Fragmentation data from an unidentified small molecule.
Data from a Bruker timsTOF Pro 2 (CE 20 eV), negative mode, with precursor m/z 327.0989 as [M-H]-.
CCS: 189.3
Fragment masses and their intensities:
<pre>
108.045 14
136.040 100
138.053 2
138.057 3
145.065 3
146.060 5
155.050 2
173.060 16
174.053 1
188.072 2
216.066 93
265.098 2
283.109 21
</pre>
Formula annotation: C17H16N2O5. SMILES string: O=C(NC(C(=O)O)c1ccc2c(c1)CCO2)c1cc(C2CC2)no1.
